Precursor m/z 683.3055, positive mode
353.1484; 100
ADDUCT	[2M+Na]+
FORMULA	C18H22N2O4
PRECURSOR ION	C36H44N4NaO8+
INSTRUMENT	Bruker timsTOF Pro 2
COLLISION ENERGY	stepped 20/40/60 eV
CCS	264.2
